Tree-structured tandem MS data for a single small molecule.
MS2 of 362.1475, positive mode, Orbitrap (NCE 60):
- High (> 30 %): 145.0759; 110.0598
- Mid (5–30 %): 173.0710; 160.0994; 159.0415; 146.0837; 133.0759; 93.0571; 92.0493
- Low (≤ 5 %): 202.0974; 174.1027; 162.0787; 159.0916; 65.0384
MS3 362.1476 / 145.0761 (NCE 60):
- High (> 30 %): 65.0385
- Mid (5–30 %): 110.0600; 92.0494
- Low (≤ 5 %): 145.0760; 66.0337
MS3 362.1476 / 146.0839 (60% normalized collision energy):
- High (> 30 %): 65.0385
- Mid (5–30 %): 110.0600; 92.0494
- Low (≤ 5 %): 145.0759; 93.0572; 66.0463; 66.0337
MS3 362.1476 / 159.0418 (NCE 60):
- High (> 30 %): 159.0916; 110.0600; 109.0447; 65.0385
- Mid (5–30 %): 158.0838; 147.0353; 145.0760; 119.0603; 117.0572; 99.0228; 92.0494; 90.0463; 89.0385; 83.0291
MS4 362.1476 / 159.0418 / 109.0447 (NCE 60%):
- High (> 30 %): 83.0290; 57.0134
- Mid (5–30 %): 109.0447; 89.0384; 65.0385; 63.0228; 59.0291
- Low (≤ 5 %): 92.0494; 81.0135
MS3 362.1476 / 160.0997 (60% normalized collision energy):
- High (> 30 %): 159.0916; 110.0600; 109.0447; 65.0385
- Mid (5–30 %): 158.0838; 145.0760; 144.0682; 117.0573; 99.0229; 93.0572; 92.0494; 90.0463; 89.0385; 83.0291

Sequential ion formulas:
C19H19F3N3O+, minus C10H10F3NO gives C9H9N2+
C19H19F3N3O+, minus C10H9F3NO gives C9H10N2+
C19H19F3N3O+, minus C11H13N3O gives C8H6F3+, minus CF2 gives C7H6F+
Adduct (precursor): [M+H]+. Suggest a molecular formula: C19H18F3N3O. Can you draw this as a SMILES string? Cc1ccn2c(C(=O)N(C)Cc3cccc(C(F)(F)F)c3)c(C)nc2c1.
